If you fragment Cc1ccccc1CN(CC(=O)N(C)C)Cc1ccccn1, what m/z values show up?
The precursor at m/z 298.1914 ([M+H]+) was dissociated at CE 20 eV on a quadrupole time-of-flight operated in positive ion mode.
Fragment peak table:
<peaks>
105.071, int 18 <C8H9+>
147.056, int 2 <C8H7N2O+>
225.140, int 100 <C15H17N2+>
298.192, int 12 <C18H24N3O+>
</peaks>
Collision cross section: 166.4
